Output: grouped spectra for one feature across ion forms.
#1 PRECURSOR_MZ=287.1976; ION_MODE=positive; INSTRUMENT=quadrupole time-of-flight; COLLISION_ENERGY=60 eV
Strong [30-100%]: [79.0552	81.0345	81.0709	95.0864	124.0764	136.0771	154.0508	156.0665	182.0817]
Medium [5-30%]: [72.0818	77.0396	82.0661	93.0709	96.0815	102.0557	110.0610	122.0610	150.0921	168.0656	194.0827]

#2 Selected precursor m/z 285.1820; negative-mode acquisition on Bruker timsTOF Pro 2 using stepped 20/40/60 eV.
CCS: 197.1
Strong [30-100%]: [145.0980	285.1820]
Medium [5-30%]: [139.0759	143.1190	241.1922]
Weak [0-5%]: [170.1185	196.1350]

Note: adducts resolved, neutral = 286.1903 from 287.1976 as [M+H]+, 286.1893 from 285.1820 as [M-H]-.
What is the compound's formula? C14H26N2O4. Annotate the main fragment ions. from the [M+H]+ precursor, 182.0817 C9H12NO3+, 156.0665 C7H10NO3+, 95.0864 C7H11+, 81.0709 C6H9+, 79.0552 C6H7+. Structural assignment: CC1CCC(CCC(=O)N(CCN(C)C)CC(=O)O)O1.
